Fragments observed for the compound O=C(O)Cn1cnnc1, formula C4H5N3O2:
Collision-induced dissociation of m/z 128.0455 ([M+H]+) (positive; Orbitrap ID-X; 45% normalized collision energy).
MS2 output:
big peaks [>30%]: 70.040
mid-size peaks [5-30%]: 83.047; 110.035; 128.045
small peaks [<5%]: 43.029; 55.029
